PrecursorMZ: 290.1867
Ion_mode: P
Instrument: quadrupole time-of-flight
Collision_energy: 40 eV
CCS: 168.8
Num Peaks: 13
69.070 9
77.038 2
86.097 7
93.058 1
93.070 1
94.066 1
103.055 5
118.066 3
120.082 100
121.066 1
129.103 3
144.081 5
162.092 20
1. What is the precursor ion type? [M+H]+
2. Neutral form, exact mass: 289.1790
3. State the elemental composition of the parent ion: C16H24N3O2+
4. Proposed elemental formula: C16H23N3O2
5. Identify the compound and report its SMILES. CC(NC(=O)NCC1CCC1)c1cccc(NC(C)=O)c1
